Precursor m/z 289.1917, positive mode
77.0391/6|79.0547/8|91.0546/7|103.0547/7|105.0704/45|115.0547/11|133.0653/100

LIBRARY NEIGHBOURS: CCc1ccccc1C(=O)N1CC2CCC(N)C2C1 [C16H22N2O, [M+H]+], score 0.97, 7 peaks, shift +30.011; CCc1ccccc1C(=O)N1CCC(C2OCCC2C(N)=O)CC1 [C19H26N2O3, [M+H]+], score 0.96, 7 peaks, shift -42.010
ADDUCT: [M+H]+
FORMULA: C17H24N2O2
FRAGMENTS: 133.0653 C9H9O+, 115.0547 C9H7+, 105.0704 C8H9+, 91.0546 C7H7+, 79.0547 C6H7+
RDBE: 7
SMILES: CCc1ccccc1C(=O)N1CCCC(CC(N)=O)CC1
INSTRUMENT: Bruker timsTOF Pro 2
COLLISION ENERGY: 40 eV
CCS: 166.6
